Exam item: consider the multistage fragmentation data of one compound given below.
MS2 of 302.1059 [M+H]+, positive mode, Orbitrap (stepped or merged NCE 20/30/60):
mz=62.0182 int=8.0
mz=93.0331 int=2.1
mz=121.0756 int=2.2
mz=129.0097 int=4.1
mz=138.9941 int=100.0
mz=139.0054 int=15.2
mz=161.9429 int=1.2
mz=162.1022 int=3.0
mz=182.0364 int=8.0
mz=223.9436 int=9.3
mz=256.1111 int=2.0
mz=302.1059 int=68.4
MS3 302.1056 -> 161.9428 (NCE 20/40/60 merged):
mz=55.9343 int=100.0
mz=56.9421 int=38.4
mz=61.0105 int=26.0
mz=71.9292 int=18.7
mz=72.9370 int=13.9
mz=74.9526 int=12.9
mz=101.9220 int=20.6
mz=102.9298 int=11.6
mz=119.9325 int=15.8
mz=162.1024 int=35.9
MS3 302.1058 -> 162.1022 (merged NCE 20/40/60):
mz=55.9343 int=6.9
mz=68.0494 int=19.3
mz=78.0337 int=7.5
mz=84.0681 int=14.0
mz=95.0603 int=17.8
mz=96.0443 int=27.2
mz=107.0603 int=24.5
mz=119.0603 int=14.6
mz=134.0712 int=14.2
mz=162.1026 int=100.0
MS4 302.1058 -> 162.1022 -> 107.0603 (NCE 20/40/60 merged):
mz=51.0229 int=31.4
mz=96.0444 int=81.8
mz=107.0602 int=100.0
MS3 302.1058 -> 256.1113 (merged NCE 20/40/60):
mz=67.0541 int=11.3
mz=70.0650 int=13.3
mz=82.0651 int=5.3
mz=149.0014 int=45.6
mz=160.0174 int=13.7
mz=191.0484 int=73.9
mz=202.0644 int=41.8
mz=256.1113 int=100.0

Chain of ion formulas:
C16H17ClN3O+ -(C7H5ClO)-> C9H12N3+ -(C3H5N)-> C6H7N2+
Formula: C16H16ClN3O
Smiles: O=C(c1ccccc1Cl)N1CCN(c2ccccn2)CC1
